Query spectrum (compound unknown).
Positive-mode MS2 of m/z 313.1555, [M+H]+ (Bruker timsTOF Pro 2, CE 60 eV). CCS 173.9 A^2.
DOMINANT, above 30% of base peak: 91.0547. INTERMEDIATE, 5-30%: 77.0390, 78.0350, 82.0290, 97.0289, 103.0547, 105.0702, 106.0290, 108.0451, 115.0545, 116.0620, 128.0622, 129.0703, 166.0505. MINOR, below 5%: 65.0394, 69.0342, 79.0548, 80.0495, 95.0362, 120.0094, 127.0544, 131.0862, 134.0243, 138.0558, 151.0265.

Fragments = 166.0505 C8H8NO3+; 116.0620 C9H8+; 115.0545 C9H7+; 91.0547 C7H7+; 77.0390 C6H5+
Diagnostic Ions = 91.0547 = benzyl/tropylium; 77.0390 = phenyl
Formula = C18H20N2O3
Smiles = COC(=O)c1ccc(C(=O)NC2CCC2c2ccccc2)n1C
Name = rac-methyl 1-methyl-5-{[(1R,2R)-2-phenylcyclobutyl]carbamoyl}-1H-pyrrole-2-carboxylate
